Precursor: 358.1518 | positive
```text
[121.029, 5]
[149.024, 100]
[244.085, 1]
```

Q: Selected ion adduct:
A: [M+H]+
Q: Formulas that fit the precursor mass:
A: C17H19N5O4 (+2.3 ppm), C16H24ClN3O4 (-2.8 ppm), C13H25ClFN3O5 (-6.0 ppm); 64 CHNOPSFCl formulas within 10 ppm
Q: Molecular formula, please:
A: C17H19N5O4
Q: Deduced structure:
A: Cn1cnnc1CNC(=O)C1CCCN1C(=O)c1ccc2c(c1)OCO2
Q: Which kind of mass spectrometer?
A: Bruker timsTOF Pro 2
Q: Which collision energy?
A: 40 eV
Q: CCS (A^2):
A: 184.4
